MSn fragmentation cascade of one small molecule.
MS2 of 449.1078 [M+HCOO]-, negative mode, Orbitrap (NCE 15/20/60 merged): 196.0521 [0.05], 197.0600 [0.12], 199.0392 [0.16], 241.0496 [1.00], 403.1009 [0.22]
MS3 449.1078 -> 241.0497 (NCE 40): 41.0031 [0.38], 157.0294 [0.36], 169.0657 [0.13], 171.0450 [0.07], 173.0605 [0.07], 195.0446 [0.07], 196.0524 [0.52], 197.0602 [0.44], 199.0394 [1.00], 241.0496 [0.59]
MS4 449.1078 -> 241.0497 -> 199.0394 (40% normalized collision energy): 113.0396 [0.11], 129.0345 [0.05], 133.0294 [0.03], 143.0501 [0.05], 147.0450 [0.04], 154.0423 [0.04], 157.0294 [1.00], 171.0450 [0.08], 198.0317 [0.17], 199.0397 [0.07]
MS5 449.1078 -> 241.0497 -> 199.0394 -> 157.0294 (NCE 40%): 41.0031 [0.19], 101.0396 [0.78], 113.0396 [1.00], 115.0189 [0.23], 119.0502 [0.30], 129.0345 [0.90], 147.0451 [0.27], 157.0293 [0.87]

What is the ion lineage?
C21H21O11- -(C7H12O7)-> C14H9O4- -(C2H2O)-> C12H7O3- -(C2H2O)-> C10H5O2-
Q: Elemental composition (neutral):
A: C20H20O9
Q: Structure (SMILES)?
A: OCC1OC(Oc2cc(O)cc(-c3cc4ccc(O)cc4o3)c2)C(O)C(O)C1O
Q: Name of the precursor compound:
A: MMGP
